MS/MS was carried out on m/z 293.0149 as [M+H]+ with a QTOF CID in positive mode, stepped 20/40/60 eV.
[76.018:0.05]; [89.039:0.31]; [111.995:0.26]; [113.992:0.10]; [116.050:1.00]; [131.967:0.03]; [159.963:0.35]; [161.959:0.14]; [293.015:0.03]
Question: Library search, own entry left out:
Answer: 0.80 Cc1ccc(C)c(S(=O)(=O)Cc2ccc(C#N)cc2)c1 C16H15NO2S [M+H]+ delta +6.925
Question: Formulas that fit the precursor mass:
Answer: C8H12ClF2O5P (-0.9 ppm), C13H9ClN2O2S (+1.0 ppm), C7H10F2O8S (+4.0 ppm), C10H7ClF2N2O4 (+4.7 ppm); 68 CHNOPSFCl formulas within 10 ppm
Question: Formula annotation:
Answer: C13H9ClN2O2S
Question: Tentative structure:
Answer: N#Cc1cccc(CS(=O)(=O)c2ncccc2Cl)c1
Question: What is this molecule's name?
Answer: 3-{[(3-chloropyridin-2-yl)sulfonyl]methyl}benzonitrile
